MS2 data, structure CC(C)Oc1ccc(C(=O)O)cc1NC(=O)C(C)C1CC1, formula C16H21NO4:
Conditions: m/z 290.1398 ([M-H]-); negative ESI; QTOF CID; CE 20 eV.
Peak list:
107.038, 2%
178.015, 3%
203.095, 63%
230.082, 5%
246.151, 100%
247.085, 4%
248.094, 10%
290.140, 56%
CCS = 176.8
